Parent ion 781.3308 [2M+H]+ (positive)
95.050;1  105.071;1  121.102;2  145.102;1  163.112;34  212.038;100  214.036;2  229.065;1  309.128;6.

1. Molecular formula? C20H26N2O4S
2. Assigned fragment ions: 212.038 C9H10NO3S+; 163.112 C11H15O+
3. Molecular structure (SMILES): Cc1ccc(C2CCCCCN2C(=O)c2cc(S(N)(=O)=O)cc(C)c2C)o1
4. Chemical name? 3,4-dimethyl-5-[2-(5-methylfuran-2-yl)azepane-1-carbonyl]benzene-1-sulfonamide
5. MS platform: Bruker timsTOF Pro 2
6. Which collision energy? 60 eV
7. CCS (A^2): 265.2
